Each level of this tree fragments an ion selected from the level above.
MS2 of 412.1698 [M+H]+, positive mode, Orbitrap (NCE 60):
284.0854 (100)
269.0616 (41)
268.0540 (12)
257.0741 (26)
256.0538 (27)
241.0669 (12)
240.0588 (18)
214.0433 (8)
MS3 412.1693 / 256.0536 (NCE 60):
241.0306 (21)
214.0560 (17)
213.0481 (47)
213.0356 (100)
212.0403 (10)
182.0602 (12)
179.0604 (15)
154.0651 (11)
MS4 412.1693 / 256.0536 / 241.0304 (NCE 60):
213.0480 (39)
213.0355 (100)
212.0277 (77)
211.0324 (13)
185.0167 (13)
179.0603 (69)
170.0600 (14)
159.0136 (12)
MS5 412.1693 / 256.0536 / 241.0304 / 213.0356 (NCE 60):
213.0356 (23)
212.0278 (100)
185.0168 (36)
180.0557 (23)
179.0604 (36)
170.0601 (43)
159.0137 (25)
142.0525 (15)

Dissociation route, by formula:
C22H26N3O3S+, minus C9H16O2 gives C13H10N3OS+, minus CH3 gives C12H7N3OS+, minus CO gives C11H7N3S+
- Which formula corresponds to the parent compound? C22H25N3O3S
- Best-matching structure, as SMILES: COc1ccc(-c2csc3ncnc(N4CCOCC5(CCOCC5)C4)c23)cc1
